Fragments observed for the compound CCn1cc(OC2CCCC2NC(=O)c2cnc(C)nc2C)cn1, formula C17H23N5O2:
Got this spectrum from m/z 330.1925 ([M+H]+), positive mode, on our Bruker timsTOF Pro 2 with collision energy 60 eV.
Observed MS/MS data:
80.050 <818> = C5H6N+
85.040 <288> = C3H5N2O+
94.029 <224> = C5H4NO+
94.053 <228> = C5H6N2+
107.061 <999> = C6H7N2+
108.069 <315> = C6H8N2+
113.072 <329> = C5H9N2O+
135.056 <760> = C7H7N2O+
Collision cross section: 180.6
